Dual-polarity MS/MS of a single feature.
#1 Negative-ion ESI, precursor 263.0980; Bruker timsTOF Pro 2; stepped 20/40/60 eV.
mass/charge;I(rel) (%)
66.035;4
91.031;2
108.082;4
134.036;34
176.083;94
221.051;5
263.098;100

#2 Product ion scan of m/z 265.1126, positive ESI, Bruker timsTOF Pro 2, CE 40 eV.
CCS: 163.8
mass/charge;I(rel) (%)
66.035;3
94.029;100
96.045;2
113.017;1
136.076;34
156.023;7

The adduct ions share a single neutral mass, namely 264.1053 from 263.0980 as [M-H]-, 264.1053 from 265.1126 as [M+H]+.
1. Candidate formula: C12H16N4OS
2. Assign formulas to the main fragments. from the [M-H]- precursor, 221.051 C9H9N4OS-, 108.082 C7H10N-, 66.035 C4H4N-
3. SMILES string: CC(C)n1cccc1C(=O)Nc1nnc(CC)s1
